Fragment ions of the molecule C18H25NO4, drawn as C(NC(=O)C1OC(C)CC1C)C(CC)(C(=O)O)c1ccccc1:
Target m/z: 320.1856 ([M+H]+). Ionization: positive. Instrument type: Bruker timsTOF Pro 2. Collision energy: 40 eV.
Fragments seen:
81.0704 38 = C6H9+; 91.0548 170 = C7H7+; 99.0809 1000 = C6H11O+; 119.0860 25 = C9H11+; 129.0707 36 = C10H9+; 131.0859 341 = C10H11+; 148.1123 553 = C10H14N+
